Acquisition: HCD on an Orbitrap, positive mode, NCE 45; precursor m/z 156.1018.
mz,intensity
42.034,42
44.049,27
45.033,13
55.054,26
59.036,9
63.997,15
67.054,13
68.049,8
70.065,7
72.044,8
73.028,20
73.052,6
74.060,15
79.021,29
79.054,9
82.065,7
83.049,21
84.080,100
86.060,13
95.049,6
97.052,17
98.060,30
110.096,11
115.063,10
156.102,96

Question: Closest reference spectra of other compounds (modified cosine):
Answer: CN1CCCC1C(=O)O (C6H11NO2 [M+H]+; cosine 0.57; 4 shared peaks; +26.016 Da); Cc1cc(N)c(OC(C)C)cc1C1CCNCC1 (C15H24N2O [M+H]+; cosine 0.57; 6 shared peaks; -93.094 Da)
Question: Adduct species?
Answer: [M+H]+
Question: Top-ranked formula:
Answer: C8H13NO2
Question: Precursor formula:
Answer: C8H14NO2+
Question: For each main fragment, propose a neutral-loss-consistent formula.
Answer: 98.060 C5H8NO+, 84.080 C5H10N+, 55.054 C4H7+, 44.049 C2H6N+, 42.034 C2H4N+
Question: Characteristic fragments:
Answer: 84.080 = tetrahydropyridinium (piperidine type)
Question: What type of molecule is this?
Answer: Organoheterocyclic compounds > Oxazinanes > Morpholines
Question: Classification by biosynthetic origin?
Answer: Alkaloids; Ornithine alkaloids; Tropane alkaloids
Question: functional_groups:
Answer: alcohol, tertiary amine, piperidine, morpholine, pyrrolidine, epoxide
Question: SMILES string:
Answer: CN1C2CC(O)CC1C1OC12
Question: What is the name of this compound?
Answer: Scopine
Question: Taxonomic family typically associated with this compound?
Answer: Solanaceae
